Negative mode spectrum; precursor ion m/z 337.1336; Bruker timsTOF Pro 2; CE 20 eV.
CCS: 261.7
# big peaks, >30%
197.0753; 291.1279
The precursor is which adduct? [M+HCOO]-
Give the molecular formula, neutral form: C14H20N4OS
Formula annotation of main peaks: 291.1279 C14H19N4OS-; 197.0753 C9H13N2OS-
Top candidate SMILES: Cc1cc(C(C)NC(=O)NCc2c[nH]nc2C)c(C)s1
